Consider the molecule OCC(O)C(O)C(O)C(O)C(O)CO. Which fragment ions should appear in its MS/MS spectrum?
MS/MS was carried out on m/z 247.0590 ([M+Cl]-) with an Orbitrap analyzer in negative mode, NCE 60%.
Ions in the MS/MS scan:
55.018  13 C3H3O-, 57.034  7 C3H5O-, 59.013  100 C2H3O2-, 71.013  83 C3H3O2-, 73.029  24, 83.013  11, 85.029  21 C4H5O2-, 89.024  26 C3H5O3-, 101.024  41
